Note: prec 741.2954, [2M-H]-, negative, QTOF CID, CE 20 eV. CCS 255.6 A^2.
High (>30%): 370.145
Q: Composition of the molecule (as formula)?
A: C16H25N3O5S
